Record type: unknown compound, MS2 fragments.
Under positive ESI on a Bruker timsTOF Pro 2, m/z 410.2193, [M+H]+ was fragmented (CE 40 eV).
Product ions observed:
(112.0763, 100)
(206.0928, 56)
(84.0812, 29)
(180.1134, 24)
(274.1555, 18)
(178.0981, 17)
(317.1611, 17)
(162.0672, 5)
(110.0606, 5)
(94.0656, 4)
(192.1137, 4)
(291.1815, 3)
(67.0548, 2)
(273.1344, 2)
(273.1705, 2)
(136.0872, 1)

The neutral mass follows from [M+H]+ as 410.2193 - 1.0073 = 409.2120 Da.
formula_candidates=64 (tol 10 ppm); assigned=C22H27N5O3; error=+1.5 ppm; rdbe=12
Diagnostic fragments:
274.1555 C15H20N3O2+, loss of C7H8N2O
206.0928 C10H12N3O2+, loss of C12H16N2O
180.1134 C9H14N3O+, loss of C13H14N2O2
112.0763 C6H10NO+, loss of C16H18N4O2
84.0812 C5H10N+, loss of C17H18N4O3; tetrahydropyridinium (piperidine type)
Parts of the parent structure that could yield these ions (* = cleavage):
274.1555 *CCC(CC*)C(=O)Nc1ccc(N2CCOCC2)nc1
206.0928 *C(=O)Nc1ccc(N2CCOCC2)nc1
180.1134 *Nc1ccc(N2CCOCC2)nc1
84.0812 *C1CCN(*)CC1
So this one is N4-[6-(morpholin-4-yl)pyridin-3-yl]-N1-phenylpiperidine-1,4-dicarboxamide, C22H27N5O3, with SMILES O=C(Nc1ccc(N2CCOCC2)nc1)C1CCN(C(=O)Nc2ccccc2)CC1.
